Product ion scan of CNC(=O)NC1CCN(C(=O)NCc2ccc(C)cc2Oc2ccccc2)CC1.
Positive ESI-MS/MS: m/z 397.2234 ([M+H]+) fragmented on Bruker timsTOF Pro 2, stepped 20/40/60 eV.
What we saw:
127.087 73
153.069 73
154.078 134
169.102 182
179.086 79
181.066 78
182.075 136
197.097 999
